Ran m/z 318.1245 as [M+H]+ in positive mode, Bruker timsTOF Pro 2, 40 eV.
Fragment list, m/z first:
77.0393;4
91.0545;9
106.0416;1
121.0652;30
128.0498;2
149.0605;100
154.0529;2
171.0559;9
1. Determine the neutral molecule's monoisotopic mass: 317.1164
2. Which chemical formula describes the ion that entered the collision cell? C19H16N3O2+
3. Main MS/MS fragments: 171.0559 C10H7N2O+, 121.0652 C8H9O+, 91.0545 C7H7+, 77.0393 C6H5+
4. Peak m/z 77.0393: C6H5+
5. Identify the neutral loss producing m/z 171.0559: C9H9NO
6. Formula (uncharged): C19H15N3O2
7. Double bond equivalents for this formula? 14
8. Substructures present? methoxy, benzene ring, pyridine
9. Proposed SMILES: COc1ccc(-c2nc(-c3nccc4ccccc34)no2)c(C)c1
10. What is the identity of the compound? 1-[5-(4-methoxy-2-methylphenyl)-1,2,4-oxadiazol-3-yl]isoquinoline
